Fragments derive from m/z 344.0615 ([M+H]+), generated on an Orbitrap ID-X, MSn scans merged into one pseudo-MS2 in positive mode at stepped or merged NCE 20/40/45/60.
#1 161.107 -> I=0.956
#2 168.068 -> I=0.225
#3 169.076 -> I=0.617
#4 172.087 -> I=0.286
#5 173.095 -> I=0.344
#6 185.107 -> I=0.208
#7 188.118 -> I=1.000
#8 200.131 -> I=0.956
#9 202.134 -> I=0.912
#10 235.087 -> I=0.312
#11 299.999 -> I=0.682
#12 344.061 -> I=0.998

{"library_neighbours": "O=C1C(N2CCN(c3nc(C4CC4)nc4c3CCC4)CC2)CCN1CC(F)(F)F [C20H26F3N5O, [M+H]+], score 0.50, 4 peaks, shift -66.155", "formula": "C13H18IN3", "fragments": "299.999 C10H11IN3+, 202.134 C12H16N3+, 200.131 C13H16N2+, 188.118 C11H14N3+, 185.107 C12H13N2+, 169.076 C11H9N2+, 168.068 C11H8N2+", "smiles": "CCC(CC)c1cc(C)nc2c(I)c(C)nn12", "name": "3-iodo-2,5-dimethyl-7-(pentan-3-yl)pyrazolo[1,5-a]pyrimidine"}
